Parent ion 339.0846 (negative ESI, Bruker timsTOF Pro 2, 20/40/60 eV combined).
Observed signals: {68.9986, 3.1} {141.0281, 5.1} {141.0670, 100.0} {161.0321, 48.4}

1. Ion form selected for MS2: [M+Cl]-
2. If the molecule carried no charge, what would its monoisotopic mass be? 304.1147
3. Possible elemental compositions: C12H15F3N4O2 (+1.6 ppm), C10H20N6OS2 (+3.9 ppm), C12H24ClF2O2P (-6.1 ppm); 42 CHNOPSFCl formulas within 10 ppm
4. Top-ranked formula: C12H15F3N4O2
5. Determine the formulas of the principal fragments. 161.0321 C6H4F3N2-; 141.0670 C6H9N2O2-
6. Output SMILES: CC(C)(CNC(=O)Nc1cc(C(F)(F)F)ccn1)C(N)=O
